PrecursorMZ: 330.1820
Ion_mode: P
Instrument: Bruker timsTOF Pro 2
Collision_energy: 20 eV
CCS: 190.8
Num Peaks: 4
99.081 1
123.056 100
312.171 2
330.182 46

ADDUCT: [M+H]+
NEUTRAL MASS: 329.1739
CANDIDATE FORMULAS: C13H26F3N3OS (-0.4 ppm), C18H23N3O3 (+2.4 ppm), C16H20FN7 (-5.2 ppm), C12H28ClN3O5 (+9.0 ppm), C16H22F3N3O (+9.8 ppm); 36 CHNOPSFCl formulas within 10 ppm
FORMULA: C18H23N3O3
GROUPS: amide; benzene ring; pyrazole
SMILES: Cc1cc(C(=O)Nc2ccc(OCC3CCOCC3)cc2)nn1C
